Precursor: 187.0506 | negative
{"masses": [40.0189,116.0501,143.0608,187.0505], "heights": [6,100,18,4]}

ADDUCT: [M-H]-
FORMULA: C10H8N2O2
FRAGMENTS: 143.0608 C9H7N2-
NEUTRAL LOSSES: CO2 (carbon dioxide) to 143.0608
RDBE: 8
NAME: 2-(1H-pyrazol-1-yl)benzoic acid
SMILES: O=C(O)c1ccccc1-n1cccn1
INSTRUMENT: Orbitrap ID-X
COLLISION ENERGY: NCE 15/20/60 merged
